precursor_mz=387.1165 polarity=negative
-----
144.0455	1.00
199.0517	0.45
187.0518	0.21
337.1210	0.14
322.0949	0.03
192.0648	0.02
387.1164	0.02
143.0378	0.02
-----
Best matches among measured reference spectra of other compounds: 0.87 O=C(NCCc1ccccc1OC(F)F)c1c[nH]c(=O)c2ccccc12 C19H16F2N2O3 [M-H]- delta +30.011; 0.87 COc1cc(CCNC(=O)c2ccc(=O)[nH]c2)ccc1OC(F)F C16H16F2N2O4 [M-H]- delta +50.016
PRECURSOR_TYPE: [M-H]-
What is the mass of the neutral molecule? 388.1235
Formulas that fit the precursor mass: C20H18F2N2O4 (+0.8 ppm), C20H21FN2O3S (-4.9 ppm), C14H21ClN6O5 (-6.2 ppm), C18H17F5N2O2 (+7.1 ppm); 147 CHNOPSFCl formulas within 10 ppm
What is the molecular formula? C20H18F2N2O4
Deduce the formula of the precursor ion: C20H17F2N2O4-
Enter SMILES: c1ccc2c(=O)[nH]cc(C(=O)NCCc3ccc(OC)c(OC(F)F)c3)c2c1
Instrument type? Bruker timsTOF Pro 2
Energy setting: 40 eV
CCS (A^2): 181.7
